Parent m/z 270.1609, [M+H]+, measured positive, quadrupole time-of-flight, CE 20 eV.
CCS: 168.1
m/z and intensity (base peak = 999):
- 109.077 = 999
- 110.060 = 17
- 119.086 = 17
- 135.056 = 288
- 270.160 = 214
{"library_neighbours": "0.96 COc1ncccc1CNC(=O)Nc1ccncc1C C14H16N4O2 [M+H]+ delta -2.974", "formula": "C16H19N3O", "fragments": "135.056 C7H7N2O+; 109.077 C6H9N2+", "smiles": "CCc1ccc(CNC(=O)Nc2ccncc2C)cc1"}
